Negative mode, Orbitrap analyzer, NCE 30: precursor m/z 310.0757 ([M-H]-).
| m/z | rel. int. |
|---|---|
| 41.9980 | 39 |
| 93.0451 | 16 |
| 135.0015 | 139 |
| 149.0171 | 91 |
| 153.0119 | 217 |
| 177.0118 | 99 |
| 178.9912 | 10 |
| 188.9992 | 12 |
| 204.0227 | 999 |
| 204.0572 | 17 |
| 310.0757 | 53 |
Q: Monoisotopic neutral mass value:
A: 311.0841
Q: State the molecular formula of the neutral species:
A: C15H13N5OS
Q: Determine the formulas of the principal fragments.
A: 204.0227 C9H6N3OS-; 177.0118 C8H5N2OS-; 135.0015 C6H3N2S-
Q: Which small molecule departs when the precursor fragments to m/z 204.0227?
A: C6H6N2
Q: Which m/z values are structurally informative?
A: 41.9980 = cyanate
Q: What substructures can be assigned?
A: amide, benzene ring, pyridine
Q: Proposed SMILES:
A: O=C(NC1CN(c2ccccn2)C1)c1ccc2nsnc2c1
